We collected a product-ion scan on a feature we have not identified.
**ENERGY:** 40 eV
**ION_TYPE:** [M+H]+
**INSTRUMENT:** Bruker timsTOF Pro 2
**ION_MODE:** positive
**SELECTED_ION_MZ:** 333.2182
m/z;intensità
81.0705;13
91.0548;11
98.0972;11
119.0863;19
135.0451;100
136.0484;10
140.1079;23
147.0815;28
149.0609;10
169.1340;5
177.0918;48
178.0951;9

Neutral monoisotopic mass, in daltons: 332.2100. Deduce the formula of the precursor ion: C19H29N2O3+. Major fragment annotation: 177.0918 C11H13O2+; 147.0815 C10H11O+; 140.1079 C8H14NO+. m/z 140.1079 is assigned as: C8H14NO+. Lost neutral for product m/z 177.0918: C8H16N2O. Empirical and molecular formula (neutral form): C19H28N2O3. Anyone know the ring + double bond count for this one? 7. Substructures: amide, secondary amine, benzene ring. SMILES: CC(=O)NC1CCC(NCC(C)(C)c2ccc3c(c2)OCO3)CC1.
